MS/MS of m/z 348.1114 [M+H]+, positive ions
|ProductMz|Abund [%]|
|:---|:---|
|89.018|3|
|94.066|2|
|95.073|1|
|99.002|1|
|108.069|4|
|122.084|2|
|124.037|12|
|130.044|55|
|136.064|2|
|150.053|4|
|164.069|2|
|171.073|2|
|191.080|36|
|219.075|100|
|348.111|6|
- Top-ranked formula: C13H16F3N5OS
- What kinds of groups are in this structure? amide, pyrazole, trifluoromethyl
- SMILES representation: Cc1nnc(N(C)C(=O)Cc2c(C)nn(CC(F)(F)F)c2C)s1
- What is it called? 2-[3,5-dimethyl-1-(2,2,2-trifluoroethyl)-1H-pyrazol-4-yl]-N-methyl-N-(5-methyl-1,3,4-thiadiazol-2-yl)acetamide
- Which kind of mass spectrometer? Bruker timsTOF Pro 2
- Energy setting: 20/40/60 eV combined
